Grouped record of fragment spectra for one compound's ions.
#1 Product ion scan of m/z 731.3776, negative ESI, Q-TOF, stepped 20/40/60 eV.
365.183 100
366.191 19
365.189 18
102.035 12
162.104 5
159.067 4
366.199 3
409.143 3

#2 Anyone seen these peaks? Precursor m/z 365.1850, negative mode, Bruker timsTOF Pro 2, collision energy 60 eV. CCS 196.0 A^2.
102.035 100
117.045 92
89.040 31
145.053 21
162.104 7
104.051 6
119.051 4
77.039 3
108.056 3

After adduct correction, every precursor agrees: 366.1924 from 731.3776 as [2M-H]-, 366.1923 from 365.1850 as [M-H]-.
{"formula": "C18H22N8O", "fragments": "from the [M-H]- precursor, 162.104 C9H12N3-; 145.053 C7H5N4-; 117.045 C7H5N2-; 77.039 C6H5-", "smiles": "CC(C)c1nnc2n1CC(NC(=O)Cn1nnc(-c3ccccc3)n1)CC2"}
